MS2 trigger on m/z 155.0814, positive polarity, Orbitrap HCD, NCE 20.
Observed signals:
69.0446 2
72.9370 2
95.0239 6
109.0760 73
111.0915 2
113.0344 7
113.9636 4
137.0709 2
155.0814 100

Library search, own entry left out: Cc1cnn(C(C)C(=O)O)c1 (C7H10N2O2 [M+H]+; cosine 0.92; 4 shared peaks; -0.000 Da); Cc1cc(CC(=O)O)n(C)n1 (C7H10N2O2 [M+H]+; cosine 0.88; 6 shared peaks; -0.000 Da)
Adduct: [M+H]+
What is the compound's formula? C7H10N2O2
Fragment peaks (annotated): 109.0760 C6H9N2+, 95.0239 C4H3N2O+
Annotation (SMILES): O=C(O)Cc1c(C)n[nH]c1C
